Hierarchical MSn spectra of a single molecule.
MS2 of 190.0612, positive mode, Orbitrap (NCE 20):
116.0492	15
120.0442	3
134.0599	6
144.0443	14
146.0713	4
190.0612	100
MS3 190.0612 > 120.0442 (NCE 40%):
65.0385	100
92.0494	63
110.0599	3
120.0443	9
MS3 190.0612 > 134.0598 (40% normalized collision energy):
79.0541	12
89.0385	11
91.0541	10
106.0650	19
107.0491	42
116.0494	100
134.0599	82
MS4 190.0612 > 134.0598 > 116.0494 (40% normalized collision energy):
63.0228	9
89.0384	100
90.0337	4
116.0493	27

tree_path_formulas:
C9H8N3O2+ -(CN2O)-> C8H8NO+ -(H2O)-> C8H6N+
Which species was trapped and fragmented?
[M+H]+
Which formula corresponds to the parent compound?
C9H7N3O2
Proposed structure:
O=C(O)c1ccccc1-n1ccnn1
What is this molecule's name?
2-(1H-1,2,3-TRIAZOL-1-YL)BENZOIC ACID
